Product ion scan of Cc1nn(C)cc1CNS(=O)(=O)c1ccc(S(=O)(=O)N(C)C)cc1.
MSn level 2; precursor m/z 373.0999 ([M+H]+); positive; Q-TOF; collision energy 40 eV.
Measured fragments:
97.0770  439,
109.0769  999,
110.0720  59,
122.0717  52,
123.0799  39,
124.0877  107,
184.0436  261,
212.0495  70,
248.0044  73,
264.0801  43,
265.0886  239,
373.0995  50
Ion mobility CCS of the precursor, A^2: 172.9
